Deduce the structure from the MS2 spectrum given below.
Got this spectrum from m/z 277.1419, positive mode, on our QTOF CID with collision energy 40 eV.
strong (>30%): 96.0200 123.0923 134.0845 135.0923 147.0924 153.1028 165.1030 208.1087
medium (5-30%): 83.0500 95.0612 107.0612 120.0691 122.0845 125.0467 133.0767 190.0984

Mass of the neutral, [M+H]+ basis: 277.1419 - 1.0073 = 276.1346 Da
20 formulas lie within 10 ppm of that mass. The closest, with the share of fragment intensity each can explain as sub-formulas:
C9H17FN6O3 0.0 ppm, 88%
C10H21N4O3P -1.8 ppm, 77%
C12H16N6O2 +4.2 ppm, 98%
C9H20N6O2S -8.0 ppm, 77%
With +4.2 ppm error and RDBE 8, C12H16N6O2 fits the fragments better than the alternatives.
With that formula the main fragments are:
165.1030 C9H13N2O+, loss of C3H4N4O
153.1028 C8H13N2O+, loss of C4H4N4O
135.0923 C8H11N2+, loss of C4H6N4O2
134.0845 C8H10N2+, loss of C4H7N4O2
96.0200 C3H2N3O+, loss of C9H15N3O
Pieces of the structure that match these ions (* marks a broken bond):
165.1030 *CC1CCOC1c1nccn1C
153.1028 *C1CCOC1c1nccn1C
96.0200 *C(=O)c1nc[nH]n1
Record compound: N-{[(2R,3S)-2-(1-methyl-1H-imidazol-2-yl)oxolan-3-yl]methyl}-1H-1,2,4-triazole-3-carboxamide [C12H16N6O2] Cn1ccnc1C1OCCC1CNC(=O)c1nc[nH]n1
